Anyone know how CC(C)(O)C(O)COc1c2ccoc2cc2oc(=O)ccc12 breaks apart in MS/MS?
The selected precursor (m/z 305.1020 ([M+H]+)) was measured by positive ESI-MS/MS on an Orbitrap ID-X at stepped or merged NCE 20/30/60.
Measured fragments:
57.070 3% (C4H9+)
59.049 12% (C3H7O+)
91.054 6%
131.049 13%
147.044 33%
159.044 8% (C10H7O2+)
175.038 3% (C10H7O3+)
203.034 100% (C11H7O4+)
305.102 70% (C16H17O6+)
